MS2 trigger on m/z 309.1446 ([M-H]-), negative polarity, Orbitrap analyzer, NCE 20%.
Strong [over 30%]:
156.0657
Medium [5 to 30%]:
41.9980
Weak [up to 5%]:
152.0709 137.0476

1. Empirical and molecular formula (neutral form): C15H22N2O5
2. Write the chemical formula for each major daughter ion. 156.0657 C7H10NO3-, 41.9980 CNO-
3. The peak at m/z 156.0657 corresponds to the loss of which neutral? C8H11NO2
4. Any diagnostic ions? 41.9980 = cyanate
5. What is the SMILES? COc1ccc(NC(=O)NCC2(O)CCOCC2)c(OC)c1
